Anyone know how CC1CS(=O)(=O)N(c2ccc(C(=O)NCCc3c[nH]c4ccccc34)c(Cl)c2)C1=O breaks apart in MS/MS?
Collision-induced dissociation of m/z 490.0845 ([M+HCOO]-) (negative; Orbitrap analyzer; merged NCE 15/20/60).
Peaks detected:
#M/Z	abundance %
380.117	100
194.037	32
80.965	17
41.998	10
462.090	7
44.998	5
159.092	3
207.045	2
